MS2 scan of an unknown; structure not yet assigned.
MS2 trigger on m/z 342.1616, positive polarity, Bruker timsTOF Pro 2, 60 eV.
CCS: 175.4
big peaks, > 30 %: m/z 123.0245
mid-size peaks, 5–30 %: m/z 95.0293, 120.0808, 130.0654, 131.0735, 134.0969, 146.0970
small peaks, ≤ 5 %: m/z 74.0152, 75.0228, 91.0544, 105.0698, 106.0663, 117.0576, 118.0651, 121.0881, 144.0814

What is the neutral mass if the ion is [M+H]+? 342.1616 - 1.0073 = 341.1543 Da.
42 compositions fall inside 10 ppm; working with C19H20FN3O2 (+1.1 ppm; RDBE 11).
Explaining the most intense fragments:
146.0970 C10H12N+, loss of C9H9FN2O2
134.0969 C9H12N+, loss of C10H9FN2O2
131.0735 C9H9N+, loss of C10H12FN2O2
130.0654 C9H8N+, loss of C10H13FN2O2
123.0245 C7H4FO+, loss of C12H17N3O
120.0808 C8H10N+, loss of C11H11FN2O2
118.0651 C8H8N+, loss of C11H13FN2O2
95.0293 C6H4F+, loss of C13H17N3O2
75.0228 C6H3+, loss of C13H18FN3O2
Identified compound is 2-fluoro-N-[2-(1-methyl-2,3,4,5-tetrahydro-1H-1,4-benzodiazepin-4-yl)-2-oxoethyl]benzamide; C19H20FN3O2; N1(C)CCN(C(=O)CNC(=O)c2ccccc2F)Cc2ccccc21
